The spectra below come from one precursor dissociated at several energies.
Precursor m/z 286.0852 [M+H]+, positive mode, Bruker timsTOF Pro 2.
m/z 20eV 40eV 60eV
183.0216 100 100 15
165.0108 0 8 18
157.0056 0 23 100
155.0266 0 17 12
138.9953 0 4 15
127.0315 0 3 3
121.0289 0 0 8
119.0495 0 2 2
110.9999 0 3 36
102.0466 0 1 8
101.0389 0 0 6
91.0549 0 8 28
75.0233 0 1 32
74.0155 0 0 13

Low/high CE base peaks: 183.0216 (C9H8ClO2+) / 157.0056 (C7H6ClO2+).
FRAGMENTS	183.0216 C9H8ClO2+, 165.0108 C9H6ClO+, 157.0056 C7H6ClO2+, 155.0266 C8H8ClO+, 138.9953 C7H4ClO+, 110.9999 C6H4Cl+, 91.0549 C7H7+, 75.0233 C6H3+
FORMULA	C13H16ClNO4
SMILES	CN(CCC(=O)O)Cc1cc(Cl)c2c(c1)OCCO2
NAME	3-{[(8-chloro-2,3-dihydro-1,4-benzodioxin-6-yl)methyl](methyl)amino}propanoic acid
